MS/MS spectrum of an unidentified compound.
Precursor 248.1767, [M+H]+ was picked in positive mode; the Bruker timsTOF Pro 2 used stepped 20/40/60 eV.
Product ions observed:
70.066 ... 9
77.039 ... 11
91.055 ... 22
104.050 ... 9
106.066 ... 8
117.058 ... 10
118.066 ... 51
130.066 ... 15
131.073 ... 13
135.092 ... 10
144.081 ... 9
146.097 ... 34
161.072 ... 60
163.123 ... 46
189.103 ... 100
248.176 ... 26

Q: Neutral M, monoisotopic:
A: 247.1685
Q: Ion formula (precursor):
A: C14H22N3O+
Q: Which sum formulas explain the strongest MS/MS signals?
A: 189.103 C11H13N2O+; 163.123 C10H15N2+; 161.072 C9H9N2O+; 146.097 C10H12N+; 131.073 C9H9N+; 130.066 C9H8N+; 118.066 C8H8N+; 91.055 C7H7+
Q: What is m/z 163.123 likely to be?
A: C10H15N2+
Q: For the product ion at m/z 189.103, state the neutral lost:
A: C3H9N
Q: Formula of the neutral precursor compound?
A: C14H21N3O
Q: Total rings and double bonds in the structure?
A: 6
Q: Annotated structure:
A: CCCNC(=O)N1CCC(Nc2ccccc2)C1
